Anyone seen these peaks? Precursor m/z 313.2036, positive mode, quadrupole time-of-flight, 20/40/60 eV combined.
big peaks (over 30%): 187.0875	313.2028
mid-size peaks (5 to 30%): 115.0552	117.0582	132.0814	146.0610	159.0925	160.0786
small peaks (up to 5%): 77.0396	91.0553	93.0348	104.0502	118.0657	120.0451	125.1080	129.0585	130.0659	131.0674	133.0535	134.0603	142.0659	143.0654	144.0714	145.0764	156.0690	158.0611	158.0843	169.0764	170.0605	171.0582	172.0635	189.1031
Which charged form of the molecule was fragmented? [M+H]+. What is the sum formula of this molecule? C18H24N4O. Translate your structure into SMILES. COc1ccccc1-n1nccc1CN1CC2CCCNC2C1.
